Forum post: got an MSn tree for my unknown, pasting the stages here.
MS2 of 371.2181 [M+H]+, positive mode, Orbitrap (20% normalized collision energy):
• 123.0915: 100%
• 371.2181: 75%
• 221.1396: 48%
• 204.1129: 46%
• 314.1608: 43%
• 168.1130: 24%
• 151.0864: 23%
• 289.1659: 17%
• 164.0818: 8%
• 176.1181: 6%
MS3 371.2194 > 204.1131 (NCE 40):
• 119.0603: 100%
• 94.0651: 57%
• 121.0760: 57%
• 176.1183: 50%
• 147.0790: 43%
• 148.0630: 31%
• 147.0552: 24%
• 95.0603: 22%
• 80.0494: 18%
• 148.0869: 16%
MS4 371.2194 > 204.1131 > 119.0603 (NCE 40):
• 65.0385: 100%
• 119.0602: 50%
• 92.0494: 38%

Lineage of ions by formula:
C19H27N6O2+ -(C8H13N3O)-> C11H14N3O+ -(C4H7NO)-> C7H7N2+
Anyone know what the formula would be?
C19H26N6O2
Annotated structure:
Cc1nn(C)c(C)c1CC(=O)NC1CC(=O)N(C2CC2)C1c1ccnn1C
